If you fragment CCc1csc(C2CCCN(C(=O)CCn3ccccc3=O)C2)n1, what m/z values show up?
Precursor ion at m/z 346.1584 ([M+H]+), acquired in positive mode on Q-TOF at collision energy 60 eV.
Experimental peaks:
LARGE, 30-100%:
180.085,168.085,165.061,164.053,96.045
MEDIUM, 5-30%:
154.069,151.046,140.053,127.045,126.038,84.082,78.035
CCS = 173.5
